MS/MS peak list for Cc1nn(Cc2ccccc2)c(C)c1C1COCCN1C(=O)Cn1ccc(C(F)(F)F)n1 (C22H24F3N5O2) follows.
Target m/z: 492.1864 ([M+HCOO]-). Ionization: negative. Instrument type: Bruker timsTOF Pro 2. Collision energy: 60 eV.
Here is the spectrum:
>30%: m/z 129.026,136.064
5-30%: m/z 149.032,149.036,175.074
